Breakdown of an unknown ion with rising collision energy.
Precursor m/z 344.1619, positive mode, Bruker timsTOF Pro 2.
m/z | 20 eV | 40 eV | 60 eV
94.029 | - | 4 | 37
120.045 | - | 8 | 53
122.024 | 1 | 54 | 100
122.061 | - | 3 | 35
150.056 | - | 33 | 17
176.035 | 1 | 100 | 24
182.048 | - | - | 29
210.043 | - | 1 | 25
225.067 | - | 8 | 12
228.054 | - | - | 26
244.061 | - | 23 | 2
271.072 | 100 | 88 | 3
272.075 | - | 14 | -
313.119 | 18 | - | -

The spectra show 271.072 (C14H11N2O4+) as the strongest signal at low energy, with 122.024 (C6H4NO2+) taking its place at high energy.
1. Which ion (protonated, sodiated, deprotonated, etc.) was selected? [M+H]+
2. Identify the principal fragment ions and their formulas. 313.119 C17H17N2O4+; 271.072 C14H11N2O4+; 225.067 C13H9N2O2+; 176.035 C9H6NO3+; 150.056 C8H8NO2+; 122.061 C7H8NO+; 122.024 C6H4NO2+; 120.045 C7H6NO+
3. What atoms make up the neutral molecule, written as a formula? C18H21N3O4
4. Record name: N-[4-methoxy-2-(methylcarbamoyl)phenyl]-6-(propan-2-yloxy)pyridine-3-carboxamide
5. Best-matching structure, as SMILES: CNC(=O)c1cc(OC)ccc1NC(=O)c1ccc(OC(C)C)nc1
